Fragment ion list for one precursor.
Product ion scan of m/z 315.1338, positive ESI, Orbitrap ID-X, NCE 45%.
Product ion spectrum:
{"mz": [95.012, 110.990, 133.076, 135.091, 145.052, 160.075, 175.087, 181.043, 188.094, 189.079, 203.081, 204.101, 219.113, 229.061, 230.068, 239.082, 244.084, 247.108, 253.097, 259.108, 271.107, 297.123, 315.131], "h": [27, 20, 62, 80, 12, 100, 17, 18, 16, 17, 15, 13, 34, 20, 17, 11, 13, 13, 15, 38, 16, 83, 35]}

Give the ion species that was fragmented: [M+H]+
Formula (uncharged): C17H18N2O4
What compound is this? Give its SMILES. O(C)c1ccc(NC(=O)c2ccco2)cc1N1CCCCC1=O
